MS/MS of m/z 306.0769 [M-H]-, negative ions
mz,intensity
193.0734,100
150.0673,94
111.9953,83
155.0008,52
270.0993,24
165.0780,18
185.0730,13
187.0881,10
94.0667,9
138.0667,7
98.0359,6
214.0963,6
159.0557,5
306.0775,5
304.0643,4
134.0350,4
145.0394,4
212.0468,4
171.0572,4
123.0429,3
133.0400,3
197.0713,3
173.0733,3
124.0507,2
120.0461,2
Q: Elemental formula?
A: C13H14ClN5O2
Q: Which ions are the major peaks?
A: 270.0993 C13H12N5O2-, 193.0734 C8H9N4O2-, 155.0008 C6H4ClN2O-, 150.0673 C7H8N3O-, 111.9953 C5H3ClN-
Q: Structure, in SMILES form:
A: O=C(c1cncc(Cl)c1)N1CCCCC1c1nc(=O)[nH][nH]1
Q: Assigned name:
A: 5-[1-(5-chloropyridine-3-carbonyl)piperidin-2-yl]-2,3-dihydro-1H-1,2,4-triazol-3-one
Q: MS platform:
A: Bruker timsTOF Pro 2
Q: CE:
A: 40 eV
Q: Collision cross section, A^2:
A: 171.2
